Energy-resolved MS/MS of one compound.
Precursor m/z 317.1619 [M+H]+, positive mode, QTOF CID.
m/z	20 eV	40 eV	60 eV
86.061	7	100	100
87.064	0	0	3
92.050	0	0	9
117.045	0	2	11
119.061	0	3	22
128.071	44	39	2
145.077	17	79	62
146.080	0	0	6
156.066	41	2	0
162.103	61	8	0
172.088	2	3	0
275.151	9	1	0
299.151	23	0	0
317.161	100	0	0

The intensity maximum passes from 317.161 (C16H21N4O3+) at low energy to 86.061 (C4H8NO+) at high energy.
Assign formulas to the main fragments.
299.151 C16H19N4O2+, 162.103 C9H12N3+, 156.066 C7H10NO3+, 145.077 C9H9N2+, 128.071 C6H10NO2+, 119.061 C7H7N2+, 117.045 C7H5N2+, 86.061 C4H8NO+
Elemental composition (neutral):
C16H20N4O3
Which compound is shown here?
4-acetyl-N-({5-methylimidazo[1,2-a]pyridin-2-yl}methyl)morpholine-3-carboxamide
Any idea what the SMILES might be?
C1(C(=O)NCc2cn3c(C)cccc3n2)COCCN1C(C)=O
